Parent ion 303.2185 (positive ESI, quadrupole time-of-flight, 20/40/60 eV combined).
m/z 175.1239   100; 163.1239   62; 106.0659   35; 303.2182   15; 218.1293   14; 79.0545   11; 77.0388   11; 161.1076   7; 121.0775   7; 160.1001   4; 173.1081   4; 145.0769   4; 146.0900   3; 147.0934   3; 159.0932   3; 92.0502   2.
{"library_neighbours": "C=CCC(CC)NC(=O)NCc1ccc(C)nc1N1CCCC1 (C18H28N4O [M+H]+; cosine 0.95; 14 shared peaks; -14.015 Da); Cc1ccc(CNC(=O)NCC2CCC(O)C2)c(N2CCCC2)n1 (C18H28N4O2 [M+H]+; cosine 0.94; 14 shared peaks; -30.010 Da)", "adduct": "[M+H]+", "formula": "C17H26N4O", "groups": "urea; pyridine; pyrrolidine", "smiles": "Cc1ccc(CNC(=O)NC2(C)CCC2)c(N2CCCC2)n1", "name": "1-{[6-methyl-2-(pyrrolidin-1-yl)pyridin-3-yl]methyl}-3-(1-methylcyclobutyl)urea"}
